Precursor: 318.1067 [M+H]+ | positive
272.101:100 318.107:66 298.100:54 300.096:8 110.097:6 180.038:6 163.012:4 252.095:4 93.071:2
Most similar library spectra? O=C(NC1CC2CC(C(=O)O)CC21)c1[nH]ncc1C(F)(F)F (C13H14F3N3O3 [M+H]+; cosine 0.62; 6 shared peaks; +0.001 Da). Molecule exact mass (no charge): 317.0987. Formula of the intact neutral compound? C13H14F3N3O3. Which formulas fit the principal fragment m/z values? 300.096 C13H13F3N3O2+; 298.100 C13H14F2N3O3+; 272.101 C12H13F3N3O+; 180.038 C5H5F3N3O+; 163.012 C5H2F3N2O+; 110.097 C7H12N+. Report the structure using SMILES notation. O=C(c1[nH]ncc1C(F)(F)F)N1CCC2(C(=O)O)CCCC12. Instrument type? Bruker timsTOF Pro 2. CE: 20 eV. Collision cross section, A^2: 162.8.
